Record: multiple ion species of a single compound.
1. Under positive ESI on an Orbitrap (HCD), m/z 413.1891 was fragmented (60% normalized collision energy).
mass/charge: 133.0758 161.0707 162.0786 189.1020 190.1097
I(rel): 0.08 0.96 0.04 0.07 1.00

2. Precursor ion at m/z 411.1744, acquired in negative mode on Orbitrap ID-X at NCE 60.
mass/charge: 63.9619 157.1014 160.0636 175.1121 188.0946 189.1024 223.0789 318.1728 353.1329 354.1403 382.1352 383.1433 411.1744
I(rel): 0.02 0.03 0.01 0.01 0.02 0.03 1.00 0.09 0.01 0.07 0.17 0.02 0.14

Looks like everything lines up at 412.1818 from 413.1891 as [M+H]+, 412.1817 from 411.1744 as [M-H]- neutral.
Write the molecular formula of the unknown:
C23H28N2O3S
Determine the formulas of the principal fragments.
from the [M-H]- precursor, 382.1352 C21H22N2O3S-; 354.1403 C20H22N2O2S-; 223.0789 C12H15O2S-; 189.1024 C11H13N2O-
What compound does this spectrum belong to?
4-CYCLOHEXYL-N-(1-ETHYL-2-OXO-1,2,3,4-TETRAHYDROQUINOLIN-6-YL)BENZENE-1-SULFONAMIDE
Structure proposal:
CCN1C(=O)CCc2cc(NS(=O)(=O)c3ccc(C4CCCCC4)cc3)ccc21
